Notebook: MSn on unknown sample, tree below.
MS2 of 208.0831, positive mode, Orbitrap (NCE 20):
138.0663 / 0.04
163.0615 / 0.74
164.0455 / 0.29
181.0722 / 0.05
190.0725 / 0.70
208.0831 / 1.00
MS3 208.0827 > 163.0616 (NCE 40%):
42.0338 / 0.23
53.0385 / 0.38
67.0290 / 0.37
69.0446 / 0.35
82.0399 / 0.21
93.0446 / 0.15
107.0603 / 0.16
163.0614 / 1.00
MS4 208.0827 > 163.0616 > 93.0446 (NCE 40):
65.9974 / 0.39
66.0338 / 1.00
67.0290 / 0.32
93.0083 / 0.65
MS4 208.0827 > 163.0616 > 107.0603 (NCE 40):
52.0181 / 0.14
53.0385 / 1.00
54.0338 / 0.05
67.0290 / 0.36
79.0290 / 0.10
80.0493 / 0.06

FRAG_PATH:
C8H10N5O2+ -(CH3NO)-> C7H7N4O+ -(C2H2N2O)-> C5H5N2+
C8H10N5O2+ -(CH3NO)-> C7H7N4O+ -(CN2O)-> C6H7N2+
ADDUCT: [M+H]+
FORMULA: C8H9N5O2
NAME: 1,3-dimethyl-5-(1H-1,2,4-triazol-1-yl)-1H-pyrazole-4-carboxylic acid
SMILES: Cc1nn(C)c(-n2cncn2)c1C(=O)O
